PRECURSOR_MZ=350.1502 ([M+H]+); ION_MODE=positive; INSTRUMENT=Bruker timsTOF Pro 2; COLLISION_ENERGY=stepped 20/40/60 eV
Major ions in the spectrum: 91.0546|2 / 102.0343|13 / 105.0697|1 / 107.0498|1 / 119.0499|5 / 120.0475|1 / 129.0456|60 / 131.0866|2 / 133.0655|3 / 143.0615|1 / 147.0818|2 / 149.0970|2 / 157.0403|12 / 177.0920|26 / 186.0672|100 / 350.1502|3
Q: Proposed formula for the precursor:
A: C20H20N3O3+
Q: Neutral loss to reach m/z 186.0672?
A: C10H12O2
Q: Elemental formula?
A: C20H19N3O3
Q: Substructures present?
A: amide; benzene ring; furan
Q: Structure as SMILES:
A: C1CC2(CCO1)CN(C(=O)c1nncc3ccccc13)C2c1ccco1
